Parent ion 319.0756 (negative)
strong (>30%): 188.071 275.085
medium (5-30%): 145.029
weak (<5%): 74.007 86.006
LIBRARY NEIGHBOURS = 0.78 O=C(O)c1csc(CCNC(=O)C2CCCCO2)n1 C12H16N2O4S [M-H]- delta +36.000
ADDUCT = [M-H]-
CANDIDATE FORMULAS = C15H16N2O4S (-0.6 ppm), C12H20ClF3O2S (+1.3 ppm), C17H17ClO4 (+4.2 ppm), C12H14F6O3 (-5.7 ppm); 80 CHNOPSFCl formulas within 10 ppm
FORMULA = C15H16N2O4S
FRAGMENTS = 275.085 C14H15N2O2S-; 86.006 C3H4NS-
RDBE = 9
GROUPS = carboxylic acid; amide; methoxy; benzene ring; thiazole
SMILES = COc1ccc(C(=O)NCCc2nc(C(=O)O)cs2)c(C)c1
INSTRUMENT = Bruker timsTOF Pro 2
COLLISION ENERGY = stepped 20/40/60 eV
CCS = 193.0
